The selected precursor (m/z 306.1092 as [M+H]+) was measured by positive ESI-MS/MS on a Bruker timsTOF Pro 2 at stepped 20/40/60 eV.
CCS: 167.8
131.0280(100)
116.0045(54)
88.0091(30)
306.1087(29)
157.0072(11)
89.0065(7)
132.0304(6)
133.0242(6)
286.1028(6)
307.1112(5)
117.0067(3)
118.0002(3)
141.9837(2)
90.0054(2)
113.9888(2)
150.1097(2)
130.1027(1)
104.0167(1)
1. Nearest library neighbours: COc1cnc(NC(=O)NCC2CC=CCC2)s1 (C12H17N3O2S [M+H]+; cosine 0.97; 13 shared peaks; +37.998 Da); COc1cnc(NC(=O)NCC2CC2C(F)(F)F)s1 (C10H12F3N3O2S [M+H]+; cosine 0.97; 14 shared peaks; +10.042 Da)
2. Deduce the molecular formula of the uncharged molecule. C12H17F2N3O2S
3. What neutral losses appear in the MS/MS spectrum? FH (hydrogen fluoride) to 286.1028
4. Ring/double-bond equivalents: 5
5. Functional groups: methoxy; urea; thiazole
6. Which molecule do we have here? 1-[2-(3,3-difluorocyclopentyl)ethyl]-3-(5-methoxy-1,3-thiazol-2-yl)urea
7. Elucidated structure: COc1cnc(NC(=O)NCCC2CCC(F)(F)C2)s1
